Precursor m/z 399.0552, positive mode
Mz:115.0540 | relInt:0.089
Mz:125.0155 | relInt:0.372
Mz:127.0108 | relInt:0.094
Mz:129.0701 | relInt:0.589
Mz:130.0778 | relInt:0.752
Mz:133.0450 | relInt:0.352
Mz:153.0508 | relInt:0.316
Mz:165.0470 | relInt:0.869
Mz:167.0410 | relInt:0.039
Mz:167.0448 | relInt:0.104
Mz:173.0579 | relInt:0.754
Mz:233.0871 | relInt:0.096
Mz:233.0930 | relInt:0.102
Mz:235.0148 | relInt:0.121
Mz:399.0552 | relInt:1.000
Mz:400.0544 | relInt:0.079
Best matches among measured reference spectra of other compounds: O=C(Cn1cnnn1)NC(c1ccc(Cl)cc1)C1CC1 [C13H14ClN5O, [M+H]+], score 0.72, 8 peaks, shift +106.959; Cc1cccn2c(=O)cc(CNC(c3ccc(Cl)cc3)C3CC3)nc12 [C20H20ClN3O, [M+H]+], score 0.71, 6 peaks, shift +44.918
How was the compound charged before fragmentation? [M+Na]+
Possible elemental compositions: C14H10F2N8OS (-1.7 ppm), C18H17ClN2O3S (+3.0 ppm), C17H17N2O4PS (+3.5 ppm), C11H14FN6O6P (-9.8 ppm); 177 CHNOPSFCl formulas within 10 ppm
Q: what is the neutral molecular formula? C18H17ClN2O3S
Major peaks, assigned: 235.0148 C8H8N2NaO3S+, 165.0470 C10H10Cl+, 130.0778 C10H10+, 129.0701 C10H9+, 125.0155 C7H6Cl+, 115.0540 C9H7+
Elucidated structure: O=S(=O)(Cc1noc2ccccc12)NC(c1ccc(Cl)cc1)C1CC1
MS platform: Bruker timsTOF Pro 2
Which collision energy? 20/40/60 eV combined
Collision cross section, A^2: 189.6
